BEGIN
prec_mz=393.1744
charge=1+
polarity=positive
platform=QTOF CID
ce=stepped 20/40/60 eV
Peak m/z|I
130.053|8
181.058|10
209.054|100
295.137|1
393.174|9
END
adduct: [M+H]+
formula: C19H22F2N4O3
name: 2-(difluoromethyl)-1-methyl-5-[4-(oxolane-2-carbonyl)piperazine-1-carbonyl]-1H-1,3-benzodiazole
smiles: C1COC(C(=O)N2CCN(C(=O)c3ccc4c(c3)nc(C(F)F)n4C)CC2)C1
